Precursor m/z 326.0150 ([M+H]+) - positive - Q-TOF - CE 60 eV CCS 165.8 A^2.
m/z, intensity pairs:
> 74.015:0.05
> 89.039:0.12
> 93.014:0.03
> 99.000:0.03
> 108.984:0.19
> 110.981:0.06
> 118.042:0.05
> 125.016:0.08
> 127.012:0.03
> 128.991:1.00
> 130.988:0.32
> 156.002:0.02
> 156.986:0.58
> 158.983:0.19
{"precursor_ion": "C15H11Cl2FNO2+", "diagnostic_ions": "125.016 = chlorobenzyl", "formula": "C15H10Cl2FNO2", "rdbe": "10", "name": "2-chloro-N-(5-chloro-2,3-dihydro-1-benzofuran-7-yl)-4-fluorobenzamide", "smiles": "O=C(Nc1cc(Cl)cc2c1OCC2)c1ccc(F)cc1Cl"}
